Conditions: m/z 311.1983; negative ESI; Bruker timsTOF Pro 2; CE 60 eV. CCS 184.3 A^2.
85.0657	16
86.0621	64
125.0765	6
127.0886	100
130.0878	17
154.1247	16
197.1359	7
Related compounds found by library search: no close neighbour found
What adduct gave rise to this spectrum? [M-H]-
Which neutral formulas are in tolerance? C13H29FN2O5 (-1.5 ppm), C17H24N6 (-2.1 ppm), C16H28N2O4 (+2.1 ppm), C10H29N6O3P (+5.4 ppm); 17 CHNOPSFCl formulas within 10 ppm
Composition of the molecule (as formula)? C16H28N2O4
Major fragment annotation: 154.1247 C9H16NO-, 130.0878 C6H12NO2-, 127.0886 C6H11N2O-, 86.0621 C4H8NO-, 85.0657 C5H9O-
What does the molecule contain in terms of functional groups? carboxylic acid, amide, piperidine
What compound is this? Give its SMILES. CCC(C)(CC(=O)O)NC(=O)C1CCN(C(=O)C(C)C)CC1
Name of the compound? 3-methyl-3-{[1-(2-methylpropanoyl)piperidin-4-yl]formamido}pentanoic acid
